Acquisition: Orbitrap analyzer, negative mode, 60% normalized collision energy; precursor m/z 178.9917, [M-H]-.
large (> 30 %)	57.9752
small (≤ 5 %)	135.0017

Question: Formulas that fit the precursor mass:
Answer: C7H4N2O2S (-2.1 ppm), C4H2F2N2O4 (+4.0 ppm), C7HF5 (-4.8 ppm); 5 CHNOPSFCl formulas within 5 ppm
Question: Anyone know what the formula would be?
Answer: C7H4N2O2S
Question: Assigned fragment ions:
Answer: 135.0017 C6H3N2S-
Question: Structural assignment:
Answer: O=C(O)c1ccnc2ncsc12
